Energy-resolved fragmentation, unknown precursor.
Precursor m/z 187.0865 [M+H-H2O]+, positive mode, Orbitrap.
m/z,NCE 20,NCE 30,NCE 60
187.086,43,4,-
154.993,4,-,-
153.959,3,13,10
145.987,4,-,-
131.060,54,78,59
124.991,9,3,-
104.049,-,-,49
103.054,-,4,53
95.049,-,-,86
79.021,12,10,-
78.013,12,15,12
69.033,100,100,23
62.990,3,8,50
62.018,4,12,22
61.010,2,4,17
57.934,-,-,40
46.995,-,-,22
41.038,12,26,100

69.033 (C4H5O+) dominates at low energy and 41.038 (C3H5+) at high energy.
{"fragments": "131.060 C8H7N2+, 69.033 C4H5O+, 41.038 C3H5+", "formula": "C11H12N2O2", "smiles": "CC(Cn1ncc2ccccc21)C(=O)O"}
